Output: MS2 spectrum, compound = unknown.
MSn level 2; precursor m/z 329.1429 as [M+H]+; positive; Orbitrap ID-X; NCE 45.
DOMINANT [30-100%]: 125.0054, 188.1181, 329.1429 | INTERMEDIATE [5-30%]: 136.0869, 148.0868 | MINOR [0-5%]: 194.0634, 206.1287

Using [M+H]+, the arithmetic 329.1429 - 1.0073 gives 328.1356 Da for M.
Accurate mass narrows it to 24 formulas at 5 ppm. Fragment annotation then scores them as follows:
C17H20N4OS -0.5 ppm, 100%
C9H22ClFN8S -1.4 ppm, 90%
C16H24O5S +3.6 ppm, 50%
C14H21FN4O2S -4.0 ppm, 100%
Parsimony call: C17H20N4OS (-0.5 ppm, RDBE 10) beats C14H21FN4O2S, which covers the fragments equally but needs more heteroatom kinds.
Breaking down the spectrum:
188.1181 C11H14N3+, loss of C6H7NOS
148.0868 C8H10N3+, loss of C9H11NOS
136.0869 C7H10N3+, loss of C10H11NOS
125.0054 C6H5OS+, loss of C11H16N4
Product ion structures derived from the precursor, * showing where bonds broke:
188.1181 *C1CCN(c2ncnc3c2CCC3)C1
136.0869 *N(*)c1ncnc2c1CCC2
125.0054 *C(=O)c1ccc(C)s1
Verdict: N-(1-{5H,6H,7H-CYCLOPENTA[D]PYRIMIDIN-4-YL}PYRROLIDIN-3-YL)-5-METHYLTHIOPHENE-2-CARBOXAMIDE, formula C17H20N4OS, SMILES Cc1ccc(C(=O)NC2CCN(c3ncnc4c3CCC4)C2)s1.
